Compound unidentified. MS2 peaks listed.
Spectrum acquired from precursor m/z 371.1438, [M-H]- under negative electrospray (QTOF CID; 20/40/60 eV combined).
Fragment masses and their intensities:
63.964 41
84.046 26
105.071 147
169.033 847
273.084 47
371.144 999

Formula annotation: C20H24N2O3S
Structure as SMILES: c1c(C)ccc(C)c1S(=O)(=O)NC(CN1CCCC1=O)c1ccccc1
